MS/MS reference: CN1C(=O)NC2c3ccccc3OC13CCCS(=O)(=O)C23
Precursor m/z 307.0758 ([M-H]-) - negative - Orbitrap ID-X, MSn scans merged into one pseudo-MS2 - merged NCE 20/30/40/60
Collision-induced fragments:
intense at m/z 41.998	107.050	200.108	264.069.
moderate at m/z 93.035	94.066	106.042	119.050	171.069	185.085	198.092.
